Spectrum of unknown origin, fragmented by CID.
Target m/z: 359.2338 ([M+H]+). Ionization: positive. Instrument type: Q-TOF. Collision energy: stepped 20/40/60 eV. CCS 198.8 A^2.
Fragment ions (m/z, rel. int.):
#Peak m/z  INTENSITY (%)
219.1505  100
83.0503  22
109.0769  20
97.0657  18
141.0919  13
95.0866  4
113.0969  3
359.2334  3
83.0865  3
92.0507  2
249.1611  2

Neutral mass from [M+H]+: 359.2338 - 1.0073 = 358.2265 Da.
Exam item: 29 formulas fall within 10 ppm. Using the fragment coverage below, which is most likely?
C14H30N8OS +0.5 ppm, 76%
C21H30N2O3 +2.5 ppm, 83%
C15H31N6O2P +5.3 ppm, 85%
C14H27FN8O2 +6.8 ppm, 83%
C17H26N8O +10.0 ppm, 76%
Equal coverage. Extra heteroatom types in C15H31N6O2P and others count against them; C21H30N2O3 stands (+2.5 ppm, RDBE 8).
With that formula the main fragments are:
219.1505 C13H19N2O+, loss of C8H12O2
141.0919 C8H13O2+, loss of C13H18N2O
113.0969 C7H13O+, loss of C14H18N2O2
109.0769 C6H9N2+, loss of C15H22O3
97.0657 C6H9O+, loss of C15H22N2O2
95.0866 C7H11+, loss of C14H20N2O3
83.0503 C5H7O+, loss of C16H24N2O2
Fragment-to-structure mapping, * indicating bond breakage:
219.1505 *Nc1cccc(NC(=O)C2CCCCC2)c1
141.0919 *C(=O)C(C)C1CCOCC1
113.0969 *C(C)C1CCOCC1
109.0769 *Nc1cccc(N*)c1
The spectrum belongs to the C21H30N2O3 compound O1CCC(C(C)C(=O)Nc2cccc(NC(=O)C3CCCCC3)c2)CC1.
